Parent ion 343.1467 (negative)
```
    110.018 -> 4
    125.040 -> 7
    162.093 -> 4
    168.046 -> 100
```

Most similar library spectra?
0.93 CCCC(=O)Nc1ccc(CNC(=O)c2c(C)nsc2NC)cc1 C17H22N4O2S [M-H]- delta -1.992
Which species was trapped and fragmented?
[M-H]-
MolecularFormula:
C19H21FN2O3
Precursor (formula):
C19H20FN2O3-
What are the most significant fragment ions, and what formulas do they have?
168.046 C8H7FNO2-; 125.040 C7H6FO-; 110.018 C6H3FO-
What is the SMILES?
COc1cc(C(=O)NCc2ccc(NC(=O)C(C)C)cc2)ccc1F
Which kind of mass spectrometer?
Bruker timsTOF Pro 2
Collision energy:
40 eV
CCS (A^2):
190.2
